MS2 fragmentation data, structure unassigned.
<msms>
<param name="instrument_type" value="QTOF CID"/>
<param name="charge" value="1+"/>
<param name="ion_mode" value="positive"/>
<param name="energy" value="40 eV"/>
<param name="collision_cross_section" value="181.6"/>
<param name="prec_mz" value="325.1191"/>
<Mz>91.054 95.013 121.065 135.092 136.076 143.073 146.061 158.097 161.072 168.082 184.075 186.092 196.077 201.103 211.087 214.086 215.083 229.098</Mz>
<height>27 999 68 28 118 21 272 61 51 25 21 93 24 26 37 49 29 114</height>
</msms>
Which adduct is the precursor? [M+H]+. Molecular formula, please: C18H16N2O4. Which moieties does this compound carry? amide, benzene ring, furan. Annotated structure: c1ccc(C(=O)Nc2cc(C)c(NC(=O)c3ccco3)cc2C)o1. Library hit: N-[4-(furan-2-amido)-2,5-dimethylphenyl]furan-2-carboxamide.
